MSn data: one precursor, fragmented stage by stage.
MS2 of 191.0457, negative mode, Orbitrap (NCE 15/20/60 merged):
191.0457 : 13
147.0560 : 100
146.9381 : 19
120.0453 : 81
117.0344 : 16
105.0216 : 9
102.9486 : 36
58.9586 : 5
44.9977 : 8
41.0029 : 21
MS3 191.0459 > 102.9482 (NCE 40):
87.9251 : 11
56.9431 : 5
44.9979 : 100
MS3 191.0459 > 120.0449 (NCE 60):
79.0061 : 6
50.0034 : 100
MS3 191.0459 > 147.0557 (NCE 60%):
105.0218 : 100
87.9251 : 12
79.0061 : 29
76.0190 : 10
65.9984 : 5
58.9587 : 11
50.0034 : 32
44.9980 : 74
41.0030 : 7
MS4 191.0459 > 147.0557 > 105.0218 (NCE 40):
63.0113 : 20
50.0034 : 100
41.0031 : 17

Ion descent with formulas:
C9H7N2O3- -(CO2)-> C8H7N2O- -(C2H4N)-> C6H3NO-
Question: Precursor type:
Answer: [M-H]-
Question: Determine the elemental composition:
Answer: C9H8N2O3
Question: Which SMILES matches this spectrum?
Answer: Cn1cc(-c2ccoc2C(=O)O)cn1
Question: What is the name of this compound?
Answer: 3-(1-methyl-1H-pyrazol-4-yl)furan-2-carboxylic acid
